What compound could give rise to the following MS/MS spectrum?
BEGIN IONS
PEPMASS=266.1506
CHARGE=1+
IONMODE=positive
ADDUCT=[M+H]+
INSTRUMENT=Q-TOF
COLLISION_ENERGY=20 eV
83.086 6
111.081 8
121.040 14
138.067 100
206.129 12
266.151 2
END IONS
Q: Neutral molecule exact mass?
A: 265.1426
Q: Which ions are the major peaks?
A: 206.129 C11H16N3O+, 138.067 C6H8N3O+, 121.040 C6H5N2O+, 111.081 C7H11O+, 83.086 C6H11+
Q: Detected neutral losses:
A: C2H4O2 (acetic acid) to 206.129
Q: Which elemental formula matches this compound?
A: C13H19N3O3
Q: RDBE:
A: 6
Q: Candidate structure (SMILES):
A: CCC(CC)(CC(=O)O)NC(=O)c1ccc(C)nn1
